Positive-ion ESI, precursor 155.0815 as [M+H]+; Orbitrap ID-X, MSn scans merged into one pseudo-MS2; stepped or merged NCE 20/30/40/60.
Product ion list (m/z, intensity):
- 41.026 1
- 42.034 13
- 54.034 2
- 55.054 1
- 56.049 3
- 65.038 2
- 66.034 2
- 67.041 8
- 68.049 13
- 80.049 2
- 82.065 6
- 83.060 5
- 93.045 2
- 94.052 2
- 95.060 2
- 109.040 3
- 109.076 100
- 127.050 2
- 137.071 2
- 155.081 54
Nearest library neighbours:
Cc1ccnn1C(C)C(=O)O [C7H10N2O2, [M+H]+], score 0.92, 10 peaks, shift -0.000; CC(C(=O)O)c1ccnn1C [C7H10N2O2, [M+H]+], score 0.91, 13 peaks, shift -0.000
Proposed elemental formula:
C7H10N2O2
Can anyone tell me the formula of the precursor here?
C7H11N2O2+
How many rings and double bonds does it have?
4
Assigned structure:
CC(C(=O)O)c1cnn(C)c1
